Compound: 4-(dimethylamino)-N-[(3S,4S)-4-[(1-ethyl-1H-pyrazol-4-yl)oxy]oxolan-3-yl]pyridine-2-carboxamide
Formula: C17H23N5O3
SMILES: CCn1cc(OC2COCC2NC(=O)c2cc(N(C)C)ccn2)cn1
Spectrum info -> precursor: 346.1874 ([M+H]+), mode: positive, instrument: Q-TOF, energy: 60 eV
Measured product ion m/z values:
79.0421 (16) = C5H5N+
94.0656 (20)
106.0530 (27) = C6H6N2+
121.0764 (100) = C7H9N2+
122.0841 (60) = C7H10N2+
148.0871 (12) = C8H10N3+
149.1078 (76) = C9H13N2+
161.1076 (12)
